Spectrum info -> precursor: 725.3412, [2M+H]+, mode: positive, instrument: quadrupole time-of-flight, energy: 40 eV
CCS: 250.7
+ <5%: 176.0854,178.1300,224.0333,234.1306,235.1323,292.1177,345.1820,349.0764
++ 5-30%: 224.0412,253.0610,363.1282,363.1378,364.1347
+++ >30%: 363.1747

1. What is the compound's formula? C19H26N2O3S
2. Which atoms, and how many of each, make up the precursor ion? C38H53N4O6S2+
3. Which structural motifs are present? lactam; sulfonamide; benzene ring; piperidine
4. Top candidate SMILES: O=C1CCCN1c1ccc(S(=O)(=O)N2CCCC3CCCCC32)cc1
5. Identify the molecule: 1-[4-(decahydroquinoline-1-sulfonyl)phenyl]pyrrolidin-2-one
